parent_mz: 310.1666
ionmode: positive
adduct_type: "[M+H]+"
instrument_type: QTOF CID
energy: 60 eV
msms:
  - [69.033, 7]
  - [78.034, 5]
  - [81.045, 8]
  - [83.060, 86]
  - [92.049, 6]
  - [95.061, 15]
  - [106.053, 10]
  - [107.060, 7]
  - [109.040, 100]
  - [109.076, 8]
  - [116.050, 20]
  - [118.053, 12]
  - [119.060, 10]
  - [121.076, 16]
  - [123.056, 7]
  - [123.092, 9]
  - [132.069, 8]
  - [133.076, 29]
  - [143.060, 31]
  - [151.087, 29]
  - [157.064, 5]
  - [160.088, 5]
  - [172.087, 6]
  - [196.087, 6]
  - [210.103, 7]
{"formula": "C17H19N5O", "groups": "aniline nitrogen; benzene ring; imidazole; pyrimidine", "smiles": "c12ncnc(NC3CCOC3c3nccn3C)c1cccc2C"}
